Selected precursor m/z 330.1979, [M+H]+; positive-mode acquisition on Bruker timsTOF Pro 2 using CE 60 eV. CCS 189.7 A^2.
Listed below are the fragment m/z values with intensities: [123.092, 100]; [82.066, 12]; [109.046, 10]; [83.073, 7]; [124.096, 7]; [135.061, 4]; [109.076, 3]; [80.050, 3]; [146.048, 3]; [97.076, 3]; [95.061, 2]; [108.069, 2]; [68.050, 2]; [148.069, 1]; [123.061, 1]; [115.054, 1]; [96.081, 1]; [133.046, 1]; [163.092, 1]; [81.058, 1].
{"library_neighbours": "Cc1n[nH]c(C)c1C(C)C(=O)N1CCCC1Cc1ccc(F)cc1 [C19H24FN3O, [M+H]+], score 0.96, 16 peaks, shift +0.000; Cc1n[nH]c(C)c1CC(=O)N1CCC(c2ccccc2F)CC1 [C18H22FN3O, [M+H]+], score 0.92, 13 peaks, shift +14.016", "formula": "C19H24FN3O", "fragments": "135.061 C9H8F+; 109.076 C6H9N2+; 109.046 C7H6F+; 83.073 C5H9N+; 82.066 C5H8N+", "diagnostic_ions": "109.046 = fluorobenzyl", "smiles": "Cc1n[nH]c(C)c1C(C)C(=O)N1CC(c2ccc(F)cc2)CC1C"}
